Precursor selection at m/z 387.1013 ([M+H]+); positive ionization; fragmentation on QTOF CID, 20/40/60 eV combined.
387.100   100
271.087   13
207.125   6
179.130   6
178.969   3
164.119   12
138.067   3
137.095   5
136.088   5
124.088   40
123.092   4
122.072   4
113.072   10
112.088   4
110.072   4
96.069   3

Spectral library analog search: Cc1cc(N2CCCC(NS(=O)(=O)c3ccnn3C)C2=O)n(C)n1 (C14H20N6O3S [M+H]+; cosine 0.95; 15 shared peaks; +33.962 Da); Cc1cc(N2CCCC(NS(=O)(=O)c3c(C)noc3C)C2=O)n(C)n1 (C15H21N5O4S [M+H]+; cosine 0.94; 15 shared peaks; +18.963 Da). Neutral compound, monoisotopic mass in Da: 386.0928. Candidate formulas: C14H19ClN6O3S (+3.2 ppm), C12H12F6N6O2 (+3.7 ppm), C10H23ClF3N4O2PS (+5.3 ppm); 181 CHNOPSFCl formulas within 10 ppm. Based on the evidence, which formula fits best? C14H19ClN6O3S. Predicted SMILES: Cc1cc(N2CCCC(NS(=O)(=O)c3c(Cl)cnn3C)C2=O)n(C)n1.
